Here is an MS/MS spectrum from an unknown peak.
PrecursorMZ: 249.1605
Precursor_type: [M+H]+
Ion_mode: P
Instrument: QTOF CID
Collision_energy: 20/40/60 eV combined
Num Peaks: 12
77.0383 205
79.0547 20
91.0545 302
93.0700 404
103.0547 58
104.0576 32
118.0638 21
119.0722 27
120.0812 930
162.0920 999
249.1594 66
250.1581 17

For [M+H]+ the neutral molecule weighs 249.1605 - 1.0073 = 248.1532.
Candidates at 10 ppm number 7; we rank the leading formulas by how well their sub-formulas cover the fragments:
C14H20N2O2 +3.0 ppm, 99%
C7H17FN8O +9.2 ppm, 83%
C11H21FN2O3 -1.6 ppm, 67%
C7H20N8S +0.2 ppm, 47%
On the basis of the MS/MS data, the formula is C14H20N2O2 (+3.0 ppm; 6 rings and double bonds).
Given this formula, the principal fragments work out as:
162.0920 C10H12NO+, loss of morpholine (C4H9NO)
120.0812 C8H10N+, loss of C6H11NO2
103.0547 C8H7+, loss of C6H14N2O2
93.0700 C7H9+, loss of C7H12N2O2
91.0545 C7H7+, loss of C7H14N2O2; benzyl/tropylium
77.0383 C6H5+, loss of C8H16N2O2; phenyl
Fragment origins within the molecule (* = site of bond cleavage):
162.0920 *Cc1ccc(CNC(C)=O)cc1
120.0812 *Cc1ccc(CN*)cc1
103.0547 *Cc1ccc(C*)cc1
77.0383 *c1ccc(*)cc1
Matched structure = N-({4-[(morpholin-4-yl)methyl]phenyl}methyl)acetamide, C14H20N2O2, CC(=O)NCc1ccc(CN2CCOCC2)cc1
